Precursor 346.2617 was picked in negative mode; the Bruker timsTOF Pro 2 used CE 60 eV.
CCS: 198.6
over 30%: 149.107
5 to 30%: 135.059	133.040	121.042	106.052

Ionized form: [M-H]-. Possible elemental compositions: C19H33N5O (+1.3 ppm), C19H41NS2 (+2.7 ppm), C18H37NO5 (+5.2 ppm), C16H37N5OS (-8.4 ppm), C19H38FNOS (+9.1 ppm); 8 CHNOPSFCl formulas within 10 ppm. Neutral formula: C19H33N5O. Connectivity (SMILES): CCN1CCN(C(C)CNC(=O)c2c[nH]nc2C2CCCCC2)CC1.
